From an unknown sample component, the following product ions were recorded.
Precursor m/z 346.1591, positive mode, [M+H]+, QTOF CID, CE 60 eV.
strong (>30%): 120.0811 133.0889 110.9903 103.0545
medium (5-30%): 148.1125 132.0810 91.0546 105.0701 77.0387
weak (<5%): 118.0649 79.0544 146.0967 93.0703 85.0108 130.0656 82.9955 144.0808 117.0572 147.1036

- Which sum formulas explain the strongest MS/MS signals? 133.0889 C9H11N+, 120.0811 C8H10N+, 110.9903 C5H3OS+
- m/z 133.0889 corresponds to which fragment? C9H11N+
- Do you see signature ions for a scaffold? 91.0546 = benzyl/tropylium; 77.0387 = phenyl
- Top-ranked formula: C18H23N3O2S
- Functional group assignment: amide, tertiary amine, benzene ring, thiophene
- Propose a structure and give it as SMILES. CN(C)CC(NC(=O)CCNC(=O)c1ccsc1)c1ccccc1
